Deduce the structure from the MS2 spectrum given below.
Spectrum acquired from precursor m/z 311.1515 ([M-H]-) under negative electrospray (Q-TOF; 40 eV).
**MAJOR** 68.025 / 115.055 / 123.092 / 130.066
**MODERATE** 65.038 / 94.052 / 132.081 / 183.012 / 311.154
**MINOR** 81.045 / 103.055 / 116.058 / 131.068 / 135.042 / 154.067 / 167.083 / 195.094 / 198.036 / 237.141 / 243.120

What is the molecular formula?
C17H20N4O2
Assigned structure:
O=C(O)C1CC(NC2CCc3ccccc32)C(n2ccnn2)C1
What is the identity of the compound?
(3R,4S)-3-[(2,3-dihydro-1H-inden-1-yl)amino]-4-(1H-1,2,3-triazol-1-yl)cyclopentane-1-carboxylic acid
